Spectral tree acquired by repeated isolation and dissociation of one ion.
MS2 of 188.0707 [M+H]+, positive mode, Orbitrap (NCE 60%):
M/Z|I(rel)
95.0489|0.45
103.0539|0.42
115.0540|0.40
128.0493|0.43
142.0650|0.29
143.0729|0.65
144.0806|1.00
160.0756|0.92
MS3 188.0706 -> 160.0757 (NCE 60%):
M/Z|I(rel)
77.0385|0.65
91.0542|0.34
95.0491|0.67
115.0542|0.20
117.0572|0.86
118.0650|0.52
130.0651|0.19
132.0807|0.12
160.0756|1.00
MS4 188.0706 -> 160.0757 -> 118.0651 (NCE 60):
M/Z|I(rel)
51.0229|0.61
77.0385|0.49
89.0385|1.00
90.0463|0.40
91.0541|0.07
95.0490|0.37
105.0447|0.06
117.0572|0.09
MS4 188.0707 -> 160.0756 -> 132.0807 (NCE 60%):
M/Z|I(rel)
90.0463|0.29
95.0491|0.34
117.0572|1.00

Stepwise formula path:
C11H10NO2+ -(CO)-> C10H10NO+ -(C2H2O)-> C8H8N+
C11H10NO2+ -(CO)-> C10H10NO+ -(CO)-> C9H10N+
1. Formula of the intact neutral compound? C11H9NO2
2. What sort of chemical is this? Quinolines and derivatives
3. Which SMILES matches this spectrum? n1c(C)cc(C(=O)O)c2ccccc12
